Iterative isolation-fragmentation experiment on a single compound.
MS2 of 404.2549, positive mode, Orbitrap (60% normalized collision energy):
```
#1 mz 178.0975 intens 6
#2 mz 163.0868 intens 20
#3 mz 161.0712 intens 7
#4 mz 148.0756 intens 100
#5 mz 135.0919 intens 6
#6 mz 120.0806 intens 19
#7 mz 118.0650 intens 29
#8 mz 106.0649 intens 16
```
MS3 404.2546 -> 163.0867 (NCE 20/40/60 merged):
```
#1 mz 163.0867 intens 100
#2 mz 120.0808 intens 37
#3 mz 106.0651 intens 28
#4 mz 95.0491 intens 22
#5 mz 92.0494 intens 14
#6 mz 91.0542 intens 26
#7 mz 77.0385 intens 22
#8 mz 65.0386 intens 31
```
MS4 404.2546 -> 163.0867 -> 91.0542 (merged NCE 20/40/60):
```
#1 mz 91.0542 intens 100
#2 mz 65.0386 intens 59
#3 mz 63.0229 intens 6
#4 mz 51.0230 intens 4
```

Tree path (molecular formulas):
C22H34N3O4+ -(C13H23NO3)-> C9H11N2O+ -(C2H4N2O)-> C7H7+
{"adduct": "[M+H]+", "formula": "C22H33N3O4", "smiles": "O=C(CCc1ccc(CNC(C(=O)OC2CCCC2)C2CCCCC2)cn1)NO", "name": "HDAC-IN-3"}
